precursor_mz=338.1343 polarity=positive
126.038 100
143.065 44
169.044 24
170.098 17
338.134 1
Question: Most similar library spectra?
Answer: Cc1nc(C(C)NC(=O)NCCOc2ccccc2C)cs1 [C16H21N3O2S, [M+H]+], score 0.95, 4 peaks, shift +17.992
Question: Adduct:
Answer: [M+H]+
Question: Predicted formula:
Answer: C16H20FN3O2S
Question: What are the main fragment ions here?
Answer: 170.098 C9H13FNO+
Question: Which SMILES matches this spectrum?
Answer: C(C)(NC(=O)NC(C)COc1ccccc1F)c1ncc(C)s1
Question: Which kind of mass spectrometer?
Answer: Bruker timsTOF Pro 2
Question: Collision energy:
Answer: 20 eV
Question: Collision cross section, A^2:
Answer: 175.5
